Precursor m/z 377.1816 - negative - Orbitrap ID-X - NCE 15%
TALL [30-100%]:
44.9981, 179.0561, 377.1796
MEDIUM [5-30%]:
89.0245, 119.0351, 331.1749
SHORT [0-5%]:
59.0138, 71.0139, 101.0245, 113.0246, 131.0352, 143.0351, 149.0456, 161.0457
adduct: [M+HCOO]-
formula: C16H28O7
smiles: CC(C)C1=CCC(C)(O)C(OC2OC(CO)C(O)C(O)C2O)C1
